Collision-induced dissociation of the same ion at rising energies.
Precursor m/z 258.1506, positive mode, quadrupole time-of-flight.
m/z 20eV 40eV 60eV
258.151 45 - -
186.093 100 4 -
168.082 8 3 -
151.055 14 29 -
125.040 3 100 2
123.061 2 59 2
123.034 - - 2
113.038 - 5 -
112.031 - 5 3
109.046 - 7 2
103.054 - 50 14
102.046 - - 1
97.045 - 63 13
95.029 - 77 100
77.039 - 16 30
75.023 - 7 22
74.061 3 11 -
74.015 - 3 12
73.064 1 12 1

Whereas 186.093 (C9H13FNO2+) is the most intense fragment under gentle conditions, 95.029 (C6H4F+) prevails under harsh ones.
1. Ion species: [M+H]+
2. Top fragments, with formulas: 186.093 C9H13FNO2+; 151.055 C9H8FO+; 125.040 C7H6FO+; 123.061 C8H8F+; 103.054 C8H7+; 97.045 C6H6F+; 95.029 C6H4F+; 77.039 C6H5+
3. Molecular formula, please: C13H20FNO3
4. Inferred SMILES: CC(C)(CO)NCC(O)COc1ccc(F)cc1
